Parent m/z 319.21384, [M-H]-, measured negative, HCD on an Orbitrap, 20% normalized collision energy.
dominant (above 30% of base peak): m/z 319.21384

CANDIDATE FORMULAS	C17H28N4O2 (-0.3 ppm), C17H36OS2 (+1.1 ppm), C12H29ClN8 (+2.3 ppm), C10H28N10S (-2.5 ppm), C10H25FN10O (+4.5 ppm); 7 CHNOPSFCl formulas within 5 ppm
FORMULA	C17H28N4O2
